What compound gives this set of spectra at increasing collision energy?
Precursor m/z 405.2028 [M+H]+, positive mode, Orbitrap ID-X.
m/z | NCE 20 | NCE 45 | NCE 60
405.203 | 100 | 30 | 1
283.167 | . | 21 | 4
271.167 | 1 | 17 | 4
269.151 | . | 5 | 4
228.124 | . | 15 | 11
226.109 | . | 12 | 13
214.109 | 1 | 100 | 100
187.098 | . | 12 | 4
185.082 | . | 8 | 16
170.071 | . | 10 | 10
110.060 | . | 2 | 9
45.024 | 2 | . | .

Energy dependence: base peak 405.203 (C22H25N6O2+) at low CE -> 214.109 (C11H12N5+) at high CE.
1. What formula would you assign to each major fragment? 283.167 C15H19N6+; 271.167 C14H19N6+; 228.124 C12H14N5+; 226.109 C12H12N5+; 214.109 C11H12N5+; 187.098 C10H11N4+; 185.082 C10H9N4+; 170.071 C10H8N3+
2. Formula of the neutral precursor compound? C22H24N6O2
3. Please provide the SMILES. n1nc(Nc2cc(C)ccn2)ccc1N1CCN(C(=O)COc2ccccc2)CC1
